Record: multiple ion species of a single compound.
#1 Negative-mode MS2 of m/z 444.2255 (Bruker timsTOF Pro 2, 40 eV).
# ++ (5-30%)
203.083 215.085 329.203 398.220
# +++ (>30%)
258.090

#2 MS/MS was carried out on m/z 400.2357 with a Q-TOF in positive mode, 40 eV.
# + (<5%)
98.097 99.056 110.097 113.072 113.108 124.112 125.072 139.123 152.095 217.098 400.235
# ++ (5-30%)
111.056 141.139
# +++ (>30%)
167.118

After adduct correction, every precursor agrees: 399.2273 from 444.2255 as [M+HCOO]-; 399.2284 from 400.2357 as [M+H]+.
What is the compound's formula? C21H29N5O3
Key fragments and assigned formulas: from the [M+H]+ precursor, 167.118 C9H15N2O+, 141.139 C8H17N2+, 113.072 C5H9N2O+, 111.056 C5H7N2O+, 99.056 C4H7N2O+
Proposed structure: C(=O)(NCc1ccc(C(=O)N2CCNC(=O)C2)cc1)N1CCC2CCC(C1)N2C
